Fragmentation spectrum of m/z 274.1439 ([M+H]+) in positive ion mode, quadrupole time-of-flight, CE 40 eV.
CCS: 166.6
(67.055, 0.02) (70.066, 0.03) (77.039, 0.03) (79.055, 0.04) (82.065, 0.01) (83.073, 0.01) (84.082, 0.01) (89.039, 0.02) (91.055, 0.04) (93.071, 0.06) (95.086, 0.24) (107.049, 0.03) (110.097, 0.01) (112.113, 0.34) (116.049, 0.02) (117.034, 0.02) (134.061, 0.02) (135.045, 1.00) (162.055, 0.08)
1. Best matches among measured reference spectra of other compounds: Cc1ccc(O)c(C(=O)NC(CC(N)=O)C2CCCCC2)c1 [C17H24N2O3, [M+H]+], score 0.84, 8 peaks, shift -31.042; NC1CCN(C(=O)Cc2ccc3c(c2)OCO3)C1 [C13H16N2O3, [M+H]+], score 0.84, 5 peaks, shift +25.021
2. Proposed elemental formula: C16H19NO3
3. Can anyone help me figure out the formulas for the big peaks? 162.055 C9H8NO2+, 135.045 C8H7O2+, 112.113 C7H14N+, 95.086 C7H11+, 93.071 C7H9+, 91.055 C7H7+, 79.055 C6H7+, 77.039 C6H5+
4. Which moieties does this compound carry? carboxylic acid; amide; benzene ring
5. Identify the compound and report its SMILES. O=C(Cc1cccc(C(=O)O)c1)NCC1(C2CC2)CC1
